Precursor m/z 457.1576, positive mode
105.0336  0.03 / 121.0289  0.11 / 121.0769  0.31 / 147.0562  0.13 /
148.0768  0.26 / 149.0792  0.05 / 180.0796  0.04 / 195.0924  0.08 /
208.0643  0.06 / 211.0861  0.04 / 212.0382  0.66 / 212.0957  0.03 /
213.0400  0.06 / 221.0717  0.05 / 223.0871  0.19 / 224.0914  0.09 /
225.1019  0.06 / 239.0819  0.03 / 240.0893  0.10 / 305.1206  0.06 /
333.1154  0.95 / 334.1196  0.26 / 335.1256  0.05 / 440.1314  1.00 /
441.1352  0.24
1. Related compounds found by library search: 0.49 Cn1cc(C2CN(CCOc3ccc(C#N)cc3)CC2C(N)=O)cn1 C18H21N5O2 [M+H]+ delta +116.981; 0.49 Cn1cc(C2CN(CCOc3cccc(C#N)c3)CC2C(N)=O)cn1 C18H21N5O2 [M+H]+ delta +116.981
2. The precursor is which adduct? [M+NH4]+
3. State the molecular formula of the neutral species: C19H25N3O5S2
4. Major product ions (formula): 440.1314 C19H26N3O5S2+, 223.0871 C14H11N2O+, 221.0717 C14H9N2O+, 212.0382 C9H10NO3S+, 195.0924 C13H11N2+, 147.0562 C8H7N2O+, 121.0769 C7H9N2+, 105.0336 C7H5O+
5. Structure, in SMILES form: CCCS(=O)(=O)Nc1cccc(NC(=O)c2ccc(S(=O)(=O)NCC)cc2)c1C
6. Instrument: Bruker timsTOF Pro 2
7. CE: stepped 20/40/60 eV
8. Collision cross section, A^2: 299.9
